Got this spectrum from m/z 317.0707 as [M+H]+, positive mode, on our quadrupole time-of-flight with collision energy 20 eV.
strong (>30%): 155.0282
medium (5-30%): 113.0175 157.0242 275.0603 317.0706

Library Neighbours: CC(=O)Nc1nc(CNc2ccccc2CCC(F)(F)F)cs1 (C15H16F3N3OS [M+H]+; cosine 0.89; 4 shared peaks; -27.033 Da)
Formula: C14H12N4O3S
Fragments: 275.0603 C12H11N4O2S+, 155.0282 C6H7N2OS+, 113.0175 C4H5N2S+
Groups: amide, benzene ring, thiazole
Smiles: CC(=O)Nc1nc(Cn2c(-c3ccccc3)noc2=O)cs1
